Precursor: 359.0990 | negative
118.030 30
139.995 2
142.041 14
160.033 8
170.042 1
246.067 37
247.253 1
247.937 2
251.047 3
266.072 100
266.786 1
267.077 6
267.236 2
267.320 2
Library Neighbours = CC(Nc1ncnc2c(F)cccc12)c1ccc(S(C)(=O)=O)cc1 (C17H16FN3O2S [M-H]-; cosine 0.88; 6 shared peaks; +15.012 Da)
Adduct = [M-H]-
Candidate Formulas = C17H23ClFO3P (+1.5 ppm), C17H17FN4O2S (+1.8 ppm), C12H17F5N4OS (+5.4 ppm), C14H23F3O3S2 (+6.1 ppm), C16H22Cl2F4 (+7.8 ppm); 112 CHNOPSFCl formulas within 10 ppm
Formula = C17H17FN4O2S
Rdbe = 11
Groups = sulfonamide; benzene ring; pyrimidine; aryl fluoride
Smiles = CNS(=O)(=O)c1ccc(C(C)Nc2ncnc3c(F)cccc23)cc1
Instrument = Bruker timsTOF Pro 2
Collision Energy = 60 eV
Ccs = 190.3
